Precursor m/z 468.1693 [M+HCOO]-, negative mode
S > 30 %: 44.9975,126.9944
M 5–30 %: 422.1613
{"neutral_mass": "423.1714", "formula": "C24H26ClN3O2", "smiles": "Cn1cccc1C(CNC(=O)COc1ccc(Cl)cc1)N1CCc2ccccc2C1", "instrument": "Orbitrap ID-X", "collision_energy": "merged NCE 15/20/60"}
